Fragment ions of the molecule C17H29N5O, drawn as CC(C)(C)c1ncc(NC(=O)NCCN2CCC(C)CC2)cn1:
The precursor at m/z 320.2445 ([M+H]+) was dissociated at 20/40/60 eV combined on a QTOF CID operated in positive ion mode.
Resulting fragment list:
320.2450 [1000] (C17H30N5O+)
221.1407 [829] (C11H17N4O+)
126.1289 [307] (C8H16N+)
143.1552 [294] (C8H19N2+)
178.0983 [210] (C9H12N3O+)
100.1130 [55] (C6H14N+)
206.1169 [51] (C10H14N4O+)
163.0737 [35] (C8H9N3O+)
CCS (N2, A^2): 191.3
